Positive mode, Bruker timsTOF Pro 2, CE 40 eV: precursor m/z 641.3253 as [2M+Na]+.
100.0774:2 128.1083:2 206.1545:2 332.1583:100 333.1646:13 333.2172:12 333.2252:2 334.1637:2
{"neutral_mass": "309.1689", "formula": "C15H23N3O4", "rdbe": "6", "smiles": "Cc1noc(COC2CN(C(=O)C3OCCC3C(C)C)C2)n1"}
